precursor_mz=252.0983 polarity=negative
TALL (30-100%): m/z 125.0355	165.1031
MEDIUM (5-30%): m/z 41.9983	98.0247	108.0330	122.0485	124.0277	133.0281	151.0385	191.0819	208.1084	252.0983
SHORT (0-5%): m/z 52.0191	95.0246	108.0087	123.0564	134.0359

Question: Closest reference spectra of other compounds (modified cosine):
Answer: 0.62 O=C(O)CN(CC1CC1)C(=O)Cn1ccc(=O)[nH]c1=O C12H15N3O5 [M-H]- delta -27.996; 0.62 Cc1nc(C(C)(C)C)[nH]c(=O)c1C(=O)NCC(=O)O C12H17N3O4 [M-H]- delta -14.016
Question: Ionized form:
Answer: [M-H]-
Question: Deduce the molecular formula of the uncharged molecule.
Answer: C11H15N3O4
Question: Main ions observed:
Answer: 125.0355 C5H5N2O2-; 124.0277 C5H4N2O2-; 41.9983 CNO-
Question: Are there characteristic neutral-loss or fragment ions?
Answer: 41.9983 = cyanate
Question: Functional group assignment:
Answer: carboxylic acid, amide
Question: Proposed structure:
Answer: CC(C)CC(NC(=O)c1ccc(=O)[nH]n1)C(=O)O
Question: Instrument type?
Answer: Orbitrap ID-X, MSn scans merged into one pseudo-MS2
Question: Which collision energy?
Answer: merged NCE 20/30/40/60
